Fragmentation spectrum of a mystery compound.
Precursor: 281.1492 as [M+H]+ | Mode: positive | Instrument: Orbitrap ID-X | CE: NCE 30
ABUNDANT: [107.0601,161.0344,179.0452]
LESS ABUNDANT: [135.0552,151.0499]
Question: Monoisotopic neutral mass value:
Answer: 280.1423
Question: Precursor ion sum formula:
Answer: C14H21N2O4+
Question: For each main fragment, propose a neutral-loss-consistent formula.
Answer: 179.0452 C8H7N2O3+; 161.0344 C8H5N2O2+; 151.0499 C7H7N2O2+; 135.0552 C7H7N2O+; 107.0601 C6H7N2+
Question: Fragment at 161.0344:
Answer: C8H5N2O2+
Question: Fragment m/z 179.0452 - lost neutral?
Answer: C6H14O
Question: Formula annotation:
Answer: C14H20N2O4
Question: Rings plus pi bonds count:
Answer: 6
Question: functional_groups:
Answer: ester; carbamate; pyridine
Question: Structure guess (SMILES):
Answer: CCOC(=O)C(NC(=O)OC(C)(C)C)c1ccncc1
